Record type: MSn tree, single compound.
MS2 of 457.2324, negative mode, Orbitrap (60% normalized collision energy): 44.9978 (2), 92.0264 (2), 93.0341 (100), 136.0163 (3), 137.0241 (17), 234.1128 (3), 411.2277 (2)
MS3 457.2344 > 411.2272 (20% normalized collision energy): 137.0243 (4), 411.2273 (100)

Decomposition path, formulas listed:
C25H33N2O6- -(CH2O2)-> C24H31N2O4-
Q: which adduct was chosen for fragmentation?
[M+HCOO]-
What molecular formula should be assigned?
C24H32N2O4
Class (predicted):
Benzene and substituted derivatives / Benzoic acids and derivatives
In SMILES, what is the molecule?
O=C(NC1CCC(Oc2ccc(C(=O)O)cc2)CC1)NC12CC3CC(CC(C3)C1)C2
Assigned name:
trans-AUCB
